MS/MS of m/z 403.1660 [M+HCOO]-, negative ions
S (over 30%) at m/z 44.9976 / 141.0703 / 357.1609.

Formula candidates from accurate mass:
C15H32ClO5P (+0.6 ppm), C23H22N2O2 (-0.9 ppm), C20H23FN2O3 (-4.1 ppm), C11H25F2N6O3P (-4.4 ppm); 33 CHNOPSFCl formulas within 5 ppm
Molecular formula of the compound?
C23H22N2O2
Identify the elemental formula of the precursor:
C24H23N2O4-
Molecular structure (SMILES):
O=C(Cc1cccc2ccccc12)Nc1cccc(N2CCCCC2=O)c1
Instrument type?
Orbitrap ID-X
Which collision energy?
NCE 15/20/60 merged
